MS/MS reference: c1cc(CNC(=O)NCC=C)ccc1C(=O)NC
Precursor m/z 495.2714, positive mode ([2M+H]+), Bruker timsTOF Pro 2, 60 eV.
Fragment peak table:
mz	Rel. Int.
91.054	2
105.069	3
107.047	2
120.081	100
134.060	4
136.076	7
148.076	90
160.041	10
191.081	18
CCS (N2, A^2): 212.8
